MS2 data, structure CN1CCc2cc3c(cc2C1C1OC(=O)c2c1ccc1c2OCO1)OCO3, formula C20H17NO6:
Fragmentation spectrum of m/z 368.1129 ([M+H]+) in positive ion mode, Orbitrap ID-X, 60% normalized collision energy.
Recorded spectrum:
44.049 15 C2H6N+
165.070 10
176.071 8 C10H10NO2+
190.086 14 C11H12NO2+
191.049 10
219.044 12 C15H7O2+
221.060 18 C15H9O2+
233.060 10 C16H9O2+
249.054 100 C16H9O3+
261.054 14 C17H9O3+
277.049 49 C17H9O4+
279.065 20 C17H11O4+
